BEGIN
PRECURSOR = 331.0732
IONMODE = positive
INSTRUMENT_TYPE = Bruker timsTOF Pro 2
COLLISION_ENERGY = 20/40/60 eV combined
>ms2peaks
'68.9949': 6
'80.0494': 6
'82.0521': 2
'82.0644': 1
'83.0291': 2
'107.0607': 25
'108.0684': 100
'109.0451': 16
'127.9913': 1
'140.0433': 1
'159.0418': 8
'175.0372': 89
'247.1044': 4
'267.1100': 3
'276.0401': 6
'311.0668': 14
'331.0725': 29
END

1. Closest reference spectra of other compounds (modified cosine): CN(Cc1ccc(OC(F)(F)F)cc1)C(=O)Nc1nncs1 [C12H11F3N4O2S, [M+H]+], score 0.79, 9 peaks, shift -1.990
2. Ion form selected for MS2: [M+H]+
3. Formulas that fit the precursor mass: C14H13F3N2O2S (+2.8 ppm), C9H14ClF3N6S (+5.4 ppm), C11H17F2O7P (-6.3 ppm), C8H14Cl2F2N8 (-8.3 ppm); 99 CHNOPSFCl formulas within 10 ppm
4. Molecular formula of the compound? C14H13F3N2O2S
5. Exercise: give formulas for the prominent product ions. 311.0668 C14H13F2N2O2S+; 159.0418 C8H6F3+; 109.0451 C7H6F+; 108.0684 C6H8N2+; 107.0607 C6H7N2+; 68.9949 CF3+
6. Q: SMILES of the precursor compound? Cc1cnc(CS(=O)(=O)Cc2ccc(C(F)(F)F)cc2)cn1
7. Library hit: 2-methyl-5-({[4-(trifluoromethyl)phenyl]methanesulfonyl}methyl)pyrazine
